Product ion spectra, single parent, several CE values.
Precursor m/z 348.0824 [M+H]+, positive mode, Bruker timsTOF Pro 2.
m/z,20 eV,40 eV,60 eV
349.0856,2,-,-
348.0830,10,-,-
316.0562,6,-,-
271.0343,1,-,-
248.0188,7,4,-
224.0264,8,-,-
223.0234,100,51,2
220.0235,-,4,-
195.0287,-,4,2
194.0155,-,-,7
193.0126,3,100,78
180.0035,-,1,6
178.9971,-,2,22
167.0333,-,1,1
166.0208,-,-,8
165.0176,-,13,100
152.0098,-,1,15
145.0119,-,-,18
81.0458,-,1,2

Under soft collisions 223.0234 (C11H8FO2S+) leads; under hard collisions 165.0176 (C9H6FS+) leads.
Fragments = 223.0234 C11H8FO2S+; 193.0126 C10H6FOS+; 178.9971 C9H4FOS+; 165.0176 C9H6FS+
Formula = C16H14FN3O3S
Smiles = COC(=O)c1sc2cccc(F)c2c1CNC(=O)Cn1cccn1
